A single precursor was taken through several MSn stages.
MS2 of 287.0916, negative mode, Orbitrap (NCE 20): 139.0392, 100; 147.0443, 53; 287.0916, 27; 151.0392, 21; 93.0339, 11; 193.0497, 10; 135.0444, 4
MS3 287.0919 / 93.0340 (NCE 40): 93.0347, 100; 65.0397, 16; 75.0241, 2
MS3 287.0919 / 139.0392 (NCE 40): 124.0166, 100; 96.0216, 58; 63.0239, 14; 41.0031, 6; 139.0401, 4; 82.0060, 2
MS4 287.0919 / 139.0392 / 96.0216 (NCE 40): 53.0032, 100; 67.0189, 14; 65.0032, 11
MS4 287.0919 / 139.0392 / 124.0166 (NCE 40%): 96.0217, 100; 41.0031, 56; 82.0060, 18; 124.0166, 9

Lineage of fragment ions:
C16H15O5-, minus C10H10O4 gives C6H5O-
C16H15O5-, minus C9H8O2 gives C7H7O3-, minus C2H3O gives C5H4O2-
C16H15O5-, minus C9H8O2 gives C7H7O3-, minus CH3 gives C6H4O3-
1. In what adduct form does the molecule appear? [M-H]-
2. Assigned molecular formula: C16H16O5
3. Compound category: Phenylpropanoids and polyketides / Linear 1,3-diarylpropanoids
4. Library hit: Loureirin D
5. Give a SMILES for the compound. COc1cc(O)cc(O)c1CCC(=O)c1ccc(O)cc1
6. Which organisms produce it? Dracaena cochinchinensis
